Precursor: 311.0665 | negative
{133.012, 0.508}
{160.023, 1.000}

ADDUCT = [M-H]-
FORMULA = C17H13FN2OS
FRAGMENTS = 160.023 C9H6NS-
SMILES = O=C(NCc1nc(-c2ccccc2)cs1)c1ccc(F)cc1
INSTRUMENT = Bruker timsTOF Pro 2
COLLISION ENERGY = 40 eV
CCS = 176.6
